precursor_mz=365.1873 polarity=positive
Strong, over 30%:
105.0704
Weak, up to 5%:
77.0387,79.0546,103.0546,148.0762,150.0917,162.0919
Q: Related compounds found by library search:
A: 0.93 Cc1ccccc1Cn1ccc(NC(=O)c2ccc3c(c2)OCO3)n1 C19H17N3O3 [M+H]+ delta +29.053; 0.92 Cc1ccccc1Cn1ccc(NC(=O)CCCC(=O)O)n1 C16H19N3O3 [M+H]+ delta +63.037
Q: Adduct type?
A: [M+H]+
Q: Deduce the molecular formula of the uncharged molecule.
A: C22H24N2O3
Q: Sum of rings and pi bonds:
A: 12
Q: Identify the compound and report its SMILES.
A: Cc1ccc(CN2C(=O)CCC2C(=O)N2CCc3cc(O)ccc3C2)cc1
Q: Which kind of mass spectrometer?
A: Bruker timsTOF Pro 2
Q: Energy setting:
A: 40 eV
Q: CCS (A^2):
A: 190.4
